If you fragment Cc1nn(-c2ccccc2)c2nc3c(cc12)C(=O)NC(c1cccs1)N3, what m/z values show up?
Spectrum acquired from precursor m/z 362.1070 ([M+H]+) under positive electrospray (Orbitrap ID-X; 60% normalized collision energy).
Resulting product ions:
Ion m/z	I(rel) (%)	Annotation
112.022	7	C5H6NS+
128.050	7
133.076	3
140.050	3
155.060	27
167.061	4
169.076	11
181.064	6
181.077	2
182.072	19
183.079	7
196.087	100
206.072	9	C13H8N3+
222.090	4
223.098	18	C13H11N4+
251.093	64	C14H11N4O+
